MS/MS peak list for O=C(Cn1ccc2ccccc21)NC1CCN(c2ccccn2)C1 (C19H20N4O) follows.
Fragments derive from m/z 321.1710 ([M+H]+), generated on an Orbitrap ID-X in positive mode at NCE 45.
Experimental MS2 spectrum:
# +++ 30-100%
130.065
# ++ 5-30%
107.060,147.091,321.171
# + 0-5%
95.060,119.060,132.081,145.076,158.060,164.118
